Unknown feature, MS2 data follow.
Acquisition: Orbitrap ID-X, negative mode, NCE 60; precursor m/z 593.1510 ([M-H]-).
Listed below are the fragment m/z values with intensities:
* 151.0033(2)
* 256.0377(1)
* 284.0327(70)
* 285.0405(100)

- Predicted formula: C27H30O15
- State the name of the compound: Lonicerin
- Candidate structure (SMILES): CC1OC(OC2C(Oc3cc(O)c4c(=O)cc(-c5ccc(O)c(O)c5)oc4c3)OC(CO)C(O)C2O)C(O)C(O)C1O
